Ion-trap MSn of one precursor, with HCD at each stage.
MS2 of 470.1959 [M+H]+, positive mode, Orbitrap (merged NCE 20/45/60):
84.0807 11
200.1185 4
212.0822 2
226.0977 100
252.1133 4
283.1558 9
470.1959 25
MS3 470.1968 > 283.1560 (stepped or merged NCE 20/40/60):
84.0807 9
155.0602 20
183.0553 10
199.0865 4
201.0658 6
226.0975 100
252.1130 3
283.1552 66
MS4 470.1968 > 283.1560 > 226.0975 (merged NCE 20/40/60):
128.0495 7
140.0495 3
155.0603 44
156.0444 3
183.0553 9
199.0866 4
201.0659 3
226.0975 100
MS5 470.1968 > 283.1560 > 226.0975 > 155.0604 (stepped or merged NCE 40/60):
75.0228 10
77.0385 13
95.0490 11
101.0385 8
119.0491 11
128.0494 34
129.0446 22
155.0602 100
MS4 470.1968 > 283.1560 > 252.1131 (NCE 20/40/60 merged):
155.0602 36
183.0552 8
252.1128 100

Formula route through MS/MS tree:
C24H29ClN5O3+ -(C8H10ClNO2)-> C16H19N4O+ -(C3H7N)-> C13H12N3O+ -(C3H5NO)-> C10H7N2+
C24H29ClN5O3+ -(C8H10ClNO2)-> C16H19N4O+ -(CH5N)-> C15H14N3O+
Formula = C24H28ClN5O3
Class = Piperazines
Smiles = COc1cc(OC)c(NC(=O)Nc2ccc3nc(N4CCN(C)CC4)cc(C)c3c2)cc1Cl
Name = 1-(5-chloro-2,4-dimethoxyphenyl)-3-[4-methyl-2-(4-methylpiperazin-1-yl)quinolin-6-yl]urea
